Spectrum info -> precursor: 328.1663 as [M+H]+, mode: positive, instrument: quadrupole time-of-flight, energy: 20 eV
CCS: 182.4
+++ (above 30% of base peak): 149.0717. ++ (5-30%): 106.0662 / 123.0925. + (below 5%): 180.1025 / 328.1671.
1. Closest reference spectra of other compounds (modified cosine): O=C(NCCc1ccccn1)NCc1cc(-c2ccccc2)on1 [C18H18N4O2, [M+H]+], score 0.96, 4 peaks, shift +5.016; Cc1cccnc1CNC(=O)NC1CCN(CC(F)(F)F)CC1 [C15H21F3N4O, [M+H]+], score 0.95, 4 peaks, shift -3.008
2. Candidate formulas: C13H24F3N3OS (-0.6 ppm), C10H23ClFN7O2 (+1.4 ppm), C18H21N3O3 (+2.2 ppm), C13H22ClN7O (+4.9 ppm), C13H30ClN3S2 (+6.3 ppm); 36 CHNOPSFCl formulas within 10 ppm
3. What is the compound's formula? C18H21N3O3
4. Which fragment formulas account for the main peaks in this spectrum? 149.0717 C8H9N2O+; 123.0925 C7H11N2+; 106.0662 C7H8N+
5. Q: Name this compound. 3-(8-methoxy-3,4-dihydro-2H-1-benzopyran-3-yl)-1-[2-(pyridin-2-yl)ethyl]urea
6. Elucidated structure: COc1cccc2c1OCC(NC(=O)NCCc1ccccn1)C2
